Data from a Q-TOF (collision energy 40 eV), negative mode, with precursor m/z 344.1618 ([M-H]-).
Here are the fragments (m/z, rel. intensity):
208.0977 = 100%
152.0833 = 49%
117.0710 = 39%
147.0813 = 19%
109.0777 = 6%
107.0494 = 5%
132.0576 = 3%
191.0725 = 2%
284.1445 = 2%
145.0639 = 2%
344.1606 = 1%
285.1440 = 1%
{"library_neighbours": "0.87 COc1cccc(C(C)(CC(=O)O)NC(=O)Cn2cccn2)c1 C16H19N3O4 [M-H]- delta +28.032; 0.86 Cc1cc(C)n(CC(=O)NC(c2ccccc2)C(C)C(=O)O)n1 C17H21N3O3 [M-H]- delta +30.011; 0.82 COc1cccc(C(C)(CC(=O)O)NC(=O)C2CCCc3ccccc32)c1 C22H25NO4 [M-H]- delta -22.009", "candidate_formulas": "C18H23N3O4 (+0.6 ppm), C16H20FN7O (-6.5 ppm), C18H24ClN5 (-8.5 ppm); 48 CHNOPSFCl formulas within 10 ppm", "formula": "C18H23N3O4", "smiles": "C(C(=O)O)C(C)(NC(=O)Cn1nc(C)cc1C)c1cccc(OC)c1"}
